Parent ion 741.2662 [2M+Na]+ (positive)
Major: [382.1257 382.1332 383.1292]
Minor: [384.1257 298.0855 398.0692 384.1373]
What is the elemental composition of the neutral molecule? C20H17N5O2. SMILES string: O=C(CCc1nc(-c2ccccc2)c(-c2ccccc2)o1)Nc1nnc[nH]1. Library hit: 3-(4,5-diphenyl-1,3-oxazol-2-yl)-N-(4H-1,2,4-triazol-3-yl)propanamide. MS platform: Bruker timsTOF Pro 2. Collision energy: 60 eV. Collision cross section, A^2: 263.4.
